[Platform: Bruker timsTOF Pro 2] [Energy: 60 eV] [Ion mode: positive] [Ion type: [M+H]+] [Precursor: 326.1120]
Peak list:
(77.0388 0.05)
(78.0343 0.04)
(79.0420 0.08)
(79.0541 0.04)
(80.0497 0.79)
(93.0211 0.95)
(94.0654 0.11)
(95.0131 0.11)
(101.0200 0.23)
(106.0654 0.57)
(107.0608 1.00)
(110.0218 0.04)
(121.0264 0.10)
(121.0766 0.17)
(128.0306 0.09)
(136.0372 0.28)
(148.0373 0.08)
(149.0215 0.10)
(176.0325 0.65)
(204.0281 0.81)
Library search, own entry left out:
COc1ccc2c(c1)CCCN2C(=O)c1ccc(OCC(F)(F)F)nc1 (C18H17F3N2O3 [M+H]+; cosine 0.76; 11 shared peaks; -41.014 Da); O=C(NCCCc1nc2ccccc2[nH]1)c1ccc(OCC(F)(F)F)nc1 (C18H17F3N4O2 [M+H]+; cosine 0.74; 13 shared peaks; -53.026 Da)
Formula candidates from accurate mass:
C11H24N3O2PS2 (-0.1 ppm), C15H14F3N3O2 (+2.8 ppm), C13H11N9O2 (+3.5 ppm), C12H18F3N3O2S (-7.6 ppm), C10H17F2N5O3S (+8.3 ppm); 59 CHNOPSFCl formulas within 10 ppm
Proposed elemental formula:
C15H14F3N3O2
Exercise: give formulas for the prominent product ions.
204.0281 C8H5F3NO2+, 176.0325 C7H5F3NO+, 107.0608 C6H7N2+, 93.0211 C5H3NO+, 80.0497 C5H6N+
Give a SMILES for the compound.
CC(NC(=O)c1ccc(OCC(F)(F)F)nc1)c1ccncc1
What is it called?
N-[1-(pyridin-4-yl)ethyl]-6-(2,2,2-trifluoroethoxy)pyridine-3-carboxamide
